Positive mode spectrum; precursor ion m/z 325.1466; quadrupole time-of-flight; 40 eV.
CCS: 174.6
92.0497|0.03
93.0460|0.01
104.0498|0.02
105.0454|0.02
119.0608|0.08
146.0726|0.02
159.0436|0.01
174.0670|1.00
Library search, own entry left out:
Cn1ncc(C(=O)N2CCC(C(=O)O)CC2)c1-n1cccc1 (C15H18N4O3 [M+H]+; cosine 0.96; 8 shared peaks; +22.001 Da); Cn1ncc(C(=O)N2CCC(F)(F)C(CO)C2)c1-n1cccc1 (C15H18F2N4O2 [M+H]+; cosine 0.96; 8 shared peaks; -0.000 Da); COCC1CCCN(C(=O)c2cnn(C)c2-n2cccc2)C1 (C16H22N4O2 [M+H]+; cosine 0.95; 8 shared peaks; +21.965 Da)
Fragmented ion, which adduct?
[M+H]+
Monoisotopic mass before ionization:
324.1386
What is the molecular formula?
C18H17FN4O
Deduce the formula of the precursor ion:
C18H18FN4O+
Key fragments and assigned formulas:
174.0670 C9H8N3O+
What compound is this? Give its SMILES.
Cn1ncc(C(=O)N2CC(c3ccccc3F)C2)c1-n1cccc1
